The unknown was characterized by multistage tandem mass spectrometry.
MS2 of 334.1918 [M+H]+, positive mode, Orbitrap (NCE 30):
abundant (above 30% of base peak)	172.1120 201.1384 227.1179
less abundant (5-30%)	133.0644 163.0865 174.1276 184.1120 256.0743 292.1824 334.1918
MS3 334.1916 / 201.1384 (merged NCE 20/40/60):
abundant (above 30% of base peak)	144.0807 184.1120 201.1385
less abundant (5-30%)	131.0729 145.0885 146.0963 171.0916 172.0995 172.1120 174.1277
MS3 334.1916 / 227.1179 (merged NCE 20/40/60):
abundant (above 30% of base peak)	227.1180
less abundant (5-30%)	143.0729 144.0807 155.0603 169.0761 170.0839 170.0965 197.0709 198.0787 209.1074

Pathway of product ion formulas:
C21H24N3O+, minus C8H7NO gives C13H17N2+
C21H24N3O+, minus C7H9N gives C14H15N2O+
FORMULA	C21H23N3O
SMILES	CCn1cc2c3c(cccc31)CN(C(=O)NCc1ccccc1)CC2
